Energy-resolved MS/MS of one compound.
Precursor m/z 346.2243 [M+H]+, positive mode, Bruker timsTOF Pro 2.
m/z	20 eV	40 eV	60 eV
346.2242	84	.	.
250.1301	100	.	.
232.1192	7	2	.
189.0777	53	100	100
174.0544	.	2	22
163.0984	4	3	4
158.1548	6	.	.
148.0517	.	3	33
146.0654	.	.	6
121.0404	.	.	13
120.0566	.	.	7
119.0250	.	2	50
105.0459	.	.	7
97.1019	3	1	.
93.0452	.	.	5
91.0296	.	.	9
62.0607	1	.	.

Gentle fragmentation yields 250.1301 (C11H16N5O2+) as the main ion, while stronger fragmentation makes 189.0777 (C9H9N4O+) the main ion.
formula: C18H27N5O2
name: 3-{1,3-dimethyl-1H-pyrazolo[3,4-b]pyridin-5-yl}-1-{2-[(2-methylcyclohexyl)oxy]ethyl}urea
smiles: n1cc(NC(=O)NCCOC2CCCCC2C)cc2c(C)nn(C)c12
